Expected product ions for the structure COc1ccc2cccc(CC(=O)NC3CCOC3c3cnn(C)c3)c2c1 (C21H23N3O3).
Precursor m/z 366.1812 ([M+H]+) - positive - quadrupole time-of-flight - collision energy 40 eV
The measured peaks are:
strong (>30%): 171.0810 [C12H11O+] 168.1138 [C8H14N3O+]
medium (5-30%): 150.1030 [C8H12N3+] 138.1032 [C7H12N3+] 151.0872 [C8H11N2O+] 86.0603 [C4H8NO+] 109.0764 [C6H9N2+] 121.0765 [C7H9N2+] 133.0765 [C8H9N2+] 95.0606 [C5H7N2+]
weak (<5%): 123.0920 [C7H11N2+] 123.0553 [C6H7N2O+] 135.0798
Collision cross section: 179.7
